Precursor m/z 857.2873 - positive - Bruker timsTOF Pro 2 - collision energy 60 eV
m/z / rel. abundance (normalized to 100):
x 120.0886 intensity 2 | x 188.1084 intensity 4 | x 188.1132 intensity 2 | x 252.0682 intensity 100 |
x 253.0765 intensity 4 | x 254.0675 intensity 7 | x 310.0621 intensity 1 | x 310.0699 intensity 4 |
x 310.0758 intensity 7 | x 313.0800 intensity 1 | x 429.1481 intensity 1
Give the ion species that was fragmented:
[2M+H]+
Suggest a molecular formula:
C22H24N2O5S
Product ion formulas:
252.0682 C12H14NO3S+
Identify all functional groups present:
ester, amide, sulfonamide, benzene ring, piperidine
Best-matching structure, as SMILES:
O=C(OCC(=O)N1CCc2ccccc21)c1ccc(S(=O)(=O)N2CCCCC2)cc1
